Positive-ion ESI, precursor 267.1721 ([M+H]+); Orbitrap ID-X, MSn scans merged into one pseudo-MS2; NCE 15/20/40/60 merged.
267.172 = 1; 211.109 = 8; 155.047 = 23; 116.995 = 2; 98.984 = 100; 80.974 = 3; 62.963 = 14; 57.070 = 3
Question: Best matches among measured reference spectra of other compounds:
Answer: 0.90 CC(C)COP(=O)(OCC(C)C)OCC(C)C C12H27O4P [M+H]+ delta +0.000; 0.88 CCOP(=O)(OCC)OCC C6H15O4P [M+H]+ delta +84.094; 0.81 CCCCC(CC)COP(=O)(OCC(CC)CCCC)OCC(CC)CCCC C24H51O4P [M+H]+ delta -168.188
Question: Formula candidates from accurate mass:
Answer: C13H27ClO3 (-0.2 ppm), C12H27O4P (+0.5 ppm), C12H19FN6 (-2.6 ppm), C7H22N8OS (+4.1 ppm); 6 CHNOPSFCl formulas within 5 ppm
Question: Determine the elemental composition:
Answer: C12H27O4P
Question: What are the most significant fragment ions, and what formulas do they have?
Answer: 211.109 C8H20O4P+; 155.047 C4H12O4P+
Question: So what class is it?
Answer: Organic phosphoric acids and derivatives
Question: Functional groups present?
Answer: phosphate
Question: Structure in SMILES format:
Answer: CCCCOP(=O)(OCCCC)OCCCC
Question: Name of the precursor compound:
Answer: Tributyl phosphate
